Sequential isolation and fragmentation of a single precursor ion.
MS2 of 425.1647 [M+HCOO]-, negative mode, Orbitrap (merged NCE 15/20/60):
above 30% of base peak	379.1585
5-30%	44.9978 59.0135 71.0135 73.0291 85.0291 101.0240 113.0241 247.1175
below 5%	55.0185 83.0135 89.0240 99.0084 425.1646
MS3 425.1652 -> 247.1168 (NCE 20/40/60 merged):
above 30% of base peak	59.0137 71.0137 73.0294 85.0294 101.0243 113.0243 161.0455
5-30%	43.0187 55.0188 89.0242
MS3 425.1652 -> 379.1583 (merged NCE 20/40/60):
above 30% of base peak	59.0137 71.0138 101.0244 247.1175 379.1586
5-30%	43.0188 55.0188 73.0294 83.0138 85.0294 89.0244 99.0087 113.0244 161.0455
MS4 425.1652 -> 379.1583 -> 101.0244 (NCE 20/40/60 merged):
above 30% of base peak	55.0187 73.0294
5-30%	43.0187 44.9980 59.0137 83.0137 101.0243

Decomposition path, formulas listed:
C17H29O12- -(C6H10O6)-> C11H19O6-
C17H29O12- -(CH2O2)-> C16H27O10- -(C12H22O7)-> C4H5O3-
Question: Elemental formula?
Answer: C16H28O10
Question: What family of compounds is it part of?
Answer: Carbohydrates and carbohydrate conjugates
Question: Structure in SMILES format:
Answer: C=CC(C)(C)OC1OC(COC2OCC(O)(CO)C2O)C(O)C(O)C1O
